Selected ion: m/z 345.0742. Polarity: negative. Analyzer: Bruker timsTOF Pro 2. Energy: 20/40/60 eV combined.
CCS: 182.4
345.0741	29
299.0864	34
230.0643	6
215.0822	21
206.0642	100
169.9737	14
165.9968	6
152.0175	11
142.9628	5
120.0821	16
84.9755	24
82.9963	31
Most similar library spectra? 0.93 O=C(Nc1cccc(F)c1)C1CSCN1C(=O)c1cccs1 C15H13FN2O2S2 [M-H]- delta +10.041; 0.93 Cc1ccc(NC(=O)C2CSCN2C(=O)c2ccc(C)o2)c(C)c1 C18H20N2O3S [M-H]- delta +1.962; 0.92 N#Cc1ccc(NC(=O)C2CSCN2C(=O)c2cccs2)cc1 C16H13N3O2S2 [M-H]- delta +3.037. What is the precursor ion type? [M-H]-. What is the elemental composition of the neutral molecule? C17H18N2O2S2. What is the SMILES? Cc1ccc(NC(=O)C2CSCN2C(=O)c2cccs2)c(C)c1.
